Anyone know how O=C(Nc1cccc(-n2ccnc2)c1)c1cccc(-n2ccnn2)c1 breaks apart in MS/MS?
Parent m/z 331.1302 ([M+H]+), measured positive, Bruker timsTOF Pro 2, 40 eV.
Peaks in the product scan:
303.125; 28%
263.106; 100%
262.098; 66% <C16H12N3O+>
260.082; 74% <C16H10N3O+>
236.083; 23%
234.103; 62% <C15H12N3+>
186.067; 24% <C10H8N3O+>
159.079; 23%
146.060; 65%
144.045; 34%
116.050; 29%
105.034; 16% <C7H5O+>
